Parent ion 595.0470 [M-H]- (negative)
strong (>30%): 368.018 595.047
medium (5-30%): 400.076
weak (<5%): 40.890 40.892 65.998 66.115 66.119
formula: C23H13F9N4O3S
smiles: FC(F)(F)c1nnc(NC(=O)C(C#N)=Cc2ccc(OCc3ccc(C(F)(F)F)cc3C(F)(F)F)c(OC)c2)s1
instrument: Orbitrap ID-X
collision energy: NCE 20%
